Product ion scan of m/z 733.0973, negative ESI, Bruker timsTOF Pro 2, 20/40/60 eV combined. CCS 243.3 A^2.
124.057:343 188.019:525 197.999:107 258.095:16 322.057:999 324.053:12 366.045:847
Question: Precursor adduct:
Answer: [2M-H]-
Question: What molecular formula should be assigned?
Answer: C16H14FNO6S
Question: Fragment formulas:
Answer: 366.045 C16H13FNO6S-, 188.019 C7H7FNO2S-, 124.057 C7H7FN-
Question: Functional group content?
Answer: carboxylic acid; aniline nitrogen; sulfonamide; benzene ring; aryl fluoride
Question: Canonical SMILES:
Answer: CN(c1ccc(F)cc1)S(=O)(=O)c1cc2c(c(C(=O)O)c1)OCCO2
